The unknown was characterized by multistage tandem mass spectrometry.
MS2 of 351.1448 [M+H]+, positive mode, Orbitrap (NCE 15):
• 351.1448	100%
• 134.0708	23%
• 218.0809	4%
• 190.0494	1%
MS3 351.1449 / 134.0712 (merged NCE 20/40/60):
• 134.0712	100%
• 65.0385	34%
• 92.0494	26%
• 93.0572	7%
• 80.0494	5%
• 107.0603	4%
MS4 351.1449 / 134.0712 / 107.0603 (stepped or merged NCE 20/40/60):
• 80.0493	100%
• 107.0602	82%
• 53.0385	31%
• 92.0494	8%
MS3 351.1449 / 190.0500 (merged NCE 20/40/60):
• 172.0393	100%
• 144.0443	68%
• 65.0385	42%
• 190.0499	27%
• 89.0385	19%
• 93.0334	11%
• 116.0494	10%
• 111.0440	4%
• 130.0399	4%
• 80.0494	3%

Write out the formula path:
C19H19N4O3+, minus C12H11NO3 gives C7H8N3+, minus CHN gives C6H7N2+
C19H19N4O3+, minus C9H11N3 gives C10H8NO3+
1. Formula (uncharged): C19H18N4O3
2. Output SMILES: CCOc1ccccc1NC(=O)C1CC(=O)n2c(nc3ccccc32)N1
3. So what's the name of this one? N-(2-ethoxyphenyl)-4-oxo-1,2,3,4-tetrahydropyrimido[1,2-a]benzimidazole-2-carboxamide
